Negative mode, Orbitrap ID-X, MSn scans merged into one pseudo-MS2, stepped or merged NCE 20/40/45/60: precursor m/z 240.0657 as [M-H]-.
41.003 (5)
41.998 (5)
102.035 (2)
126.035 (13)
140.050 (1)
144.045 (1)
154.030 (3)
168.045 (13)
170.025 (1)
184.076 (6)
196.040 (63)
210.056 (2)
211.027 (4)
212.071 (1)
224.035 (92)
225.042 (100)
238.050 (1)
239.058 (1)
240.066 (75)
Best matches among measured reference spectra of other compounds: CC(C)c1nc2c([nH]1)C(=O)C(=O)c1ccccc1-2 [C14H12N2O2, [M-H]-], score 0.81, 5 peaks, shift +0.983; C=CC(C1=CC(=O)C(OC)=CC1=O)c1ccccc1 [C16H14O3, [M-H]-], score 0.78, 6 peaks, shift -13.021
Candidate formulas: C9H12ClN5O (-0.3 ppm), C9H20ClNS2 (+1.7 ppm), C12H13F2NS (-2.9 ppm), C14H11NO3 (-3.8 ppm); 10 CHNOPSFCl formulas within 5 ppm
Determine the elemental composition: C14H11NO3
Top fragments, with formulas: 225.042 C13H7NO3-, 224.035 C13H6NO3-, 196.040 C12H6NO2-, 184.076 C12H10NO-, 168.045 C11H6NO-, 126.035 C9H4N-, 41.998 CNO-, 41.003 C2HO-
What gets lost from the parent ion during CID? CH3 (a methyl radical) to 225.042
Which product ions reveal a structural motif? 41.998 = cyanate
Structure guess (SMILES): CC1(C)C(=O)NC2=C1C(=O)C(=O)c1ccccc12
